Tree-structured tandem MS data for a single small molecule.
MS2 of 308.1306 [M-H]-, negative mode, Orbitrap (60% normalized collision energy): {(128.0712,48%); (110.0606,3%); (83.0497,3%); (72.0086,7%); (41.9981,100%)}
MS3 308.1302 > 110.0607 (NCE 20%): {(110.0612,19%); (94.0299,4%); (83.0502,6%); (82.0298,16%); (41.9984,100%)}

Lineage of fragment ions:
C16H19FNO4- -(C10H11FO3)-> C6H8NO-
{"formula": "C16H20FNO4", "smiles": "O=C(O)C(CNC(=O)C1CCCCO1)Cc1cccc(F)c1", "name": "2-[(3-fluorophenyl)methyl]-3-[(oxan-2-yl)formamido]propanoic acid"}
